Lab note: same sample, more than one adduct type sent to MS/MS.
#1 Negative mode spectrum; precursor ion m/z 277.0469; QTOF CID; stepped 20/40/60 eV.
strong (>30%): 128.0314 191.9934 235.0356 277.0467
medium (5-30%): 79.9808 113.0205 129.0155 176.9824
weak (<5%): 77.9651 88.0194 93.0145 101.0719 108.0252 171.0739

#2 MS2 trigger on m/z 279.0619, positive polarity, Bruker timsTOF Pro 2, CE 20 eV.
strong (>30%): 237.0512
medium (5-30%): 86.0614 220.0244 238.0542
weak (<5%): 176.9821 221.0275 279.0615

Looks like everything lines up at 278.0542 from 277.0469 as [M-H]-; 278.0546 from 279.0619 as [M+H]+ neutral.
formula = C10H12F2N2O3S
fragments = from the [M-H]- precursor, 235.0356 C8H9F2N2O2S-; 191.9934 C6H4F2NO2S-; 176.9824 C6H3F2O2S-; 113.0205 C6H3F2-; 79.9808 H2NO2S-
smiles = CC(=O)NCCNS(=O)(=O)c1ccc(F)c(F)c1
name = N-[2-(3,4-difluorobenzenesulfonamido)ethyl]acetamide
